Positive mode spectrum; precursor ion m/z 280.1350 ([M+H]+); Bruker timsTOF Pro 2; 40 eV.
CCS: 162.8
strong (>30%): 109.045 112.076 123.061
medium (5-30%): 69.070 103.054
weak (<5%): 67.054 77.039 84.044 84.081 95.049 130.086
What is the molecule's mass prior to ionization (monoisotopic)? 279.1271. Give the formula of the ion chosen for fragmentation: C15H19FNO3+. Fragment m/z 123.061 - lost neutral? C7H11NO3. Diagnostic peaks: 109.045 = fluorobenzyl. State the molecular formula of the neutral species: C15H18FNO3. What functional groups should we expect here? carboxylic acid; amide; benzene ring; aryl fluoride. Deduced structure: O=C(CCc1ccc(F)cc1)NC1CCC(C(=O)O)C1.
